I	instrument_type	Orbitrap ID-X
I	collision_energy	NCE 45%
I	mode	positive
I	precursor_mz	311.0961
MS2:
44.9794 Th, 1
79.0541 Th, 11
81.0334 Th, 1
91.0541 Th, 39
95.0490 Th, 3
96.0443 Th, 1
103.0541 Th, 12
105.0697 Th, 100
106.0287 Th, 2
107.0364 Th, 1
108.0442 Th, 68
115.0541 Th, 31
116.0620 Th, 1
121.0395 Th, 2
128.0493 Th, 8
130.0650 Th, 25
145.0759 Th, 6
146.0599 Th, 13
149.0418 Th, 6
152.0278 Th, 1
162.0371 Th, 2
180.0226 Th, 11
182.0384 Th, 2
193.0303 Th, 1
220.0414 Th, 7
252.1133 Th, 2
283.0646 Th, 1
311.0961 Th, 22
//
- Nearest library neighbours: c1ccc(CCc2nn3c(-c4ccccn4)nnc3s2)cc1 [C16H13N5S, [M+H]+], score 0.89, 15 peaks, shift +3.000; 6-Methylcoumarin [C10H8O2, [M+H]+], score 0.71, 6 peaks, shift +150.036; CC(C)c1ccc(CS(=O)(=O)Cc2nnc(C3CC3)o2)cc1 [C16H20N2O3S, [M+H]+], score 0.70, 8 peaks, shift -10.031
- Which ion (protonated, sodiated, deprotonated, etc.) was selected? [M+H]+
- What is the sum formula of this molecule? C16H14N4OS
- Major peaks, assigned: 105.0697 C8H9+, 103.0541 C8H7+, 91.0541 C7H7+
- What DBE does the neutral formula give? 12
- Enter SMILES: Cc1occc1-c1nnc2sc(CCc3ccccc3)nn12
